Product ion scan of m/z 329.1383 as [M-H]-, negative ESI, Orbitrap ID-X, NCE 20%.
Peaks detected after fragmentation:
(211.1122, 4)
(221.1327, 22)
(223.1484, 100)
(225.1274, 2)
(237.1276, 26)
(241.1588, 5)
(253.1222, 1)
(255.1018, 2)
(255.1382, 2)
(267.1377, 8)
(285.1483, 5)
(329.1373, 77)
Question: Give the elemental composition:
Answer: C19H22O5
Question: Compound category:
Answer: Diterpenoids
Question: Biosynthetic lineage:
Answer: Terpenoids / Diterpenoids / Gibberellins
Question: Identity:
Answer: Gibberellin A7
Question: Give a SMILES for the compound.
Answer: C=C1CC23CC1CCC2C12C=CC(O)C(C)(C(=O)O1)C2C3C(=O)O
Question: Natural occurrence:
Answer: Fusarium fujikuroi, Pseudotsuga menziesii
